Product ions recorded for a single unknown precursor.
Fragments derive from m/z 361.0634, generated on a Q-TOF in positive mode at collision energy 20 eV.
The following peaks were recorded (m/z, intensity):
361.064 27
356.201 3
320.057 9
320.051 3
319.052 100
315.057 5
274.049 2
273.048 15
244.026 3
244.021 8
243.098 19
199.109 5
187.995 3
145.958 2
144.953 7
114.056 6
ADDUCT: [M+H]+
FORMULA: C14H17ClN2O5S
GROUPS: carboxylic acid; amide; morpholine; thiophene; aryl chloride
SMILES: CC(=O)N(CC(=O)O)CC1CN(C(=O)c2ccc(Cl)s2)CCO1
